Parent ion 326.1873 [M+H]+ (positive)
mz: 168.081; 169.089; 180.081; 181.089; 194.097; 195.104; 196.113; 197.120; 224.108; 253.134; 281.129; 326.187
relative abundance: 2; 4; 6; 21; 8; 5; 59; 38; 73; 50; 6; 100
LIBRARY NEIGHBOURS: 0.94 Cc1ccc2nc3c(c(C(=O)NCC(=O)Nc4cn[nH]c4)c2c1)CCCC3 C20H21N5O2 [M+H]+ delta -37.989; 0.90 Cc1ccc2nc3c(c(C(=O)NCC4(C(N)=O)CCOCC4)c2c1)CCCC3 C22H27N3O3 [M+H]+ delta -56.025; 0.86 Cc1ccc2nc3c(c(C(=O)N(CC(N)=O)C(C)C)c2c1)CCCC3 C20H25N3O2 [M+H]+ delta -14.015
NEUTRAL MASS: 325.1790
CANDIDATE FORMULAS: C14H26F3N3S (+0.2 ppm), C19H23N3O2 (+3.1 ppm), C14H29FNO4P (-5.5 ppm); 27 CHNOPSFCl formulas within 10 ppm
FORMULA: C19H23N3O2
FRAGMENTS: 281.129 C17H17N2O2+; 253.134 C16H17N2O+; 224.108 C15H14NO+; 197.120 C14H15N+; 196.113 C14H14N+; 194.097 C14H12N+; 181.089 C13H11N+; 180.081 C13H10N+
SMILES: CCNC(=O)CNC(=O)c1c2c(nc3ccc(C)cc13)CCCC2
NAME: N-ethyl-2-[(7-methyl-1,2,3,4-tetrahydroacridin-9-yl)formamido]acetamide
INSTRUMENT: Bruker timsTOF Pro 2
COLLISION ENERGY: stepped 20/40/60 eV
CCS: 183.3
